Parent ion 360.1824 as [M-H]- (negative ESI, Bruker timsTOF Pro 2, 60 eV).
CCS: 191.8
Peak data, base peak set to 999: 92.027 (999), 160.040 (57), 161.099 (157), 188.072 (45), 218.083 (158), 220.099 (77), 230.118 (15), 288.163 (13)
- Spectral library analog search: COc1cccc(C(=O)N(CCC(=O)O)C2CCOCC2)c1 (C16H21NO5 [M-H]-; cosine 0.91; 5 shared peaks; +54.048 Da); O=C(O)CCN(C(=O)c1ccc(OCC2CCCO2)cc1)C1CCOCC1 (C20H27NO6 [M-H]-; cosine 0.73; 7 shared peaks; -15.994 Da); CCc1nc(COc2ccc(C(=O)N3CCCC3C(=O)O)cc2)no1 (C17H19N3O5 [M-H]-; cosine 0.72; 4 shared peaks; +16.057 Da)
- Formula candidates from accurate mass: C20H27NO5 (+2.1 ppm), C15H28ClF4N3 (-3.1 ppm), C18H32FNOS2 (-3.5 ppm), C13H24FN7O4 (+6.4 ppm); 43 CHNOPSFCl formulas within 10 ppm
- Molecular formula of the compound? C20H27NO5
- Any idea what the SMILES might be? O=C(O)CCN(C(=O)c1cccc(OC2CCCC2)c1)C1CCOCC1
